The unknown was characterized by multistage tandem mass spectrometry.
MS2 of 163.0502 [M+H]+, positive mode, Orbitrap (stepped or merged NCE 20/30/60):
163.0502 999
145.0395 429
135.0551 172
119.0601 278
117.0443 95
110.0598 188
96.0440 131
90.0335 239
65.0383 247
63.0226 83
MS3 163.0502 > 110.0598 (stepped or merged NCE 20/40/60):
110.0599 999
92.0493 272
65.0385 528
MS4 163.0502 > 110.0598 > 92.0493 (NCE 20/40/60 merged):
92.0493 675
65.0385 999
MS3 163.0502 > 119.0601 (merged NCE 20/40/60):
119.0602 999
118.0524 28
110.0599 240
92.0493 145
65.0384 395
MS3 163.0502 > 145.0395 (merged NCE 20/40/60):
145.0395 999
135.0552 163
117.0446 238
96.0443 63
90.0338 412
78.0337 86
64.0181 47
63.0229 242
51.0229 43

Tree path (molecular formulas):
C8H7N2O2+ -(CO2)-> C7H7N2+
C8H7N2O2+ -(H2O)-> C8H5N2O+
State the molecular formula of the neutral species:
C8H6N2O2
Translate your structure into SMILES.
O=C(O)c1cnn2ccccc12
Give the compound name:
Pyrazolo[1,5-a]pyridine-3-carboxylic acid
